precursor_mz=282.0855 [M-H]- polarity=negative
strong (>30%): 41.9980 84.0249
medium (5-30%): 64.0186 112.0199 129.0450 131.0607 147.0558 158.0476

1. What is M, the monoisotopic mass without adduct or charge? 283.0932
2. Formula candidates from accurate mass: C11H17N5S2 (+0.8 ppm), C13H12F3N3O (-1.7 ppm), C8H10FN9O2 (-4.8 ppm); 15 CHNOPSFCl formulas within 5 ppm
3. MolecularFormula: C13H12F3N3O
4. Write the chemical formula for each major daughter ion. 131.0607 C8H7N2-, 84.0249 C4H3FN-, 41.9980 CNO-
5. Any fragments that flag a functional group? 41.9980 = cyanate
6. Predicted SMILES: O=C(Cc1c[nH]c2ncccc12)N1CC(C(F)(F)F)C1
7. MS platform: Orbitrap ID-X
8. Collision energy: 60% (normalized)
